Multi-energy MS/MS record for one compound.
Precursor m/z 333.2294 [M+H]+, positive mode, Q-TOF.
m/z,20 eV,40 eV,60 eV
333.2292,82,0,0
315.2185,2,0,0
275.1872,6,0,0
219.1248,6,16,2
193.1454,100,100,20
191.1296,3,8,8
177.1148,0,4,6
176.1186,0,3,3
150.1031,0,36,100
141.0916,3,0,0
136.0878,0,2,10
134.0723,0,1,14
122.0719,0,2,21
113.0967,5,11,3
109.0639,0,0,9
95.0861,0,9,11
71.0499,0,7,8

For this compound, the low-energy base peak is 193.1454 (C10H17N4+) and the high-energy base peak is 150.1031 (C8H12N3+).
Can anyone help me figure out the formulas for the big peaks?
219.1248 C11H15N4O+, 193.1454 C10H17N4+, 150.1031 C8H12N3+, 134.0723 C7H8N3+, 122.0719 C6H8N3+, 113.0967 C7H13O+, 95.0861 C7H11+
So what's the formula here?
C18H28N4O2
Connectivity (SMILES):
CCC1OCCCC1C(=O)N1CCN(c2cc(C3CC3)n[nH]2)CC1
